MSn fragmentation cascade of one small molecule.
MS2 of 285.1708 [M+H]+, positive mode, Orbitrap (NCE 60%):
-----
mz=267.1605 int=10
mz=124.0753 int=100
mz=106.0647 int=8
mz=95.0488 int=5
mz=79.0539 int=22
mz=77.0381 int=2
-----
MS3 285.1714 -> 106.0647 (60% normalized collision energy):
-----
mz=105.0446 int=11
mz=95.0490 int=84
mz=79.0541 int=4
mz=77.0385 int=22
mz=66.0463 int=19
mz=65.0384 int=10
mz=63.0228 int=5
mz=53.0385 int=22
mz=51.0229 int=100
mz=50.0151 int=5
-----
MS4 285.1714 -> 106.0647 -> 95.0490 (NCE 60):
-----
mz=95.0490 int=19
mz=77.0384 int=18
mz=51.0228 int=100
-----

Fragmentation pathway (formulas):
C16H21N4O+ -(C9H13N3O)-> C7H8N+
Molecular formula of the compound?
C16H20N4O
Tentative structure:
CCc1ccnc(C(=O)Nc2cc(C3CCCC3)[nH]n2)c1
